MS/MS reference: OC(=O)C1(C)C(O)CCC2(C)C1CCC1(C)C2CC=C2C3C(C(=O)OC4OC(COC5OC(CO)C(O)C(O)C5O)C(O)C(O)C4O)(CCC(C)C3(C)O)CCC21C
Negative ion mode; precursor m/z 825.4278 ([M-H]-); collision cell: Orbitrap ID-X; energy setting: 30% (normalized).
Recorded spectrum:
59.013  0.05 "C2H3O2-"
71.013  0.06 "C3H3O2-"
89.024  0.10 "C3H5O3-"
101.024  0.08 "C4H5O3-"
119.034  0.05 "C4H7O4-"
179.055  0.04 "C6H11O6-"
221.066  0.05 "C8H13O7-"
501.320  1.00 "C30H45O6-"
